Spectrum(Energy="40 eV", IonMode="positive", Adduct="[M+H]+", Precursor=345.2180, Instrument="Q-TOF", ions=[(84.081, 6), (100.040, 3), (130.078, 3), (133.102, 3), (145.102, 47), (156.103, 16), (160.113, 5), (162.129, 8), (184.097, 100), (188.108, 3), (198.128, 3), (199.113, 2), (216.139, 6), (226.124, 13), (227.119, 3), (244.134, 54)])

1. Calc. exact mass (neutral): 344.2100
2. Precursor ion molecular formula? C20H29N2O3+
3. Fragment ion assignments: 244.134 C15H18NO2+; 226.124 C15H16NO+; 184.097 C9H14NO3+; 156.103 C8H14NO2+; 145.102 C11H13+
4. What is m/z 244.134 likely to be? C15H18NO2+
5. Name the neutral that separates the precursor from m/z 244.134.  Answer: C5H11NO
6. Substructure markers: 84.081 = tetrahydropyridinium (piperidine type)
7. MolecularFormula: C20H28N2O3
8. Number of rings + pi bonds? 8
9. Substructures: amide, alcohol, benzene ring, piperidine
10. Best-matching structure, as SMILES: Cc1cc(C)c2c(c1)CN(C(=O)CCC(=O)N1CCC(O)CC1)CC2
